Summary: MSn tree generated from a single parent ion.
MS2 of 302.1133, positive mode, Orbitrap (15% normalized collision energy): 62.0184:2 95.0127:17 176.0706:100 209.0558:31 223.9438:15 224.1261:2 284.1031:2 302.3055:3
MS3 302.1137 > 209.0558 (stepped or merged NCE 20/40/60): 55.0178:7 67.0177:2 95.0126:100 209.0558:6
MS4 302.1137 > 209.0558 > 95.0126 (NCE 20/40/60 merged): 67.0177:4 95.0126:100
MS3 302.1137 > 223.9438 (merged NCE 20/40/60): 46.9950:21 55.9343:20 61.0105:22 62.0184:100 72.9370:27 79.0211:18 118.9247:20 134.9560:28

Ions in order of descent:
C15H16N3O4+ -(C6H7N)-> C9H9N2O4+ -(C4H6N2O2)-> C5H3O2+
{"adduct": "[M+H]+", "formula": "C15H15N3O4", "smiles": "O=C(CCC(=O)Nc1ccccc1)NNC(=O)c1ccco1"}
